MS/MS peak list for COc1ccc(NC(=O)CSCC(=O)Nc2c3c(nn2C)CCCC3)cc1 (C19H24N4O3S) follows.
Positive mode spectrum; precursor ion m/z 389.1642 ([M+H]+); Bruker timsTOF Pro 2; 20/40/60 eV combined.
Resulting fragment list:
Tall [> 30 %]: 389.165. Medium [5–30 %]: 136.077,150.103,152.119,178.098,224.086,238.102,266.097.
